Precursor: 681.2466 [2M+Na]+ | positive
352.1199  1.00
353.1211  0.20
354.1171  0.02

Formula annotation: C18H20ClN3O. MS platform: Bruker timsTOF Pro 2. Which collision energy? 20 eV. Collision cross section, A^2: 249.2.
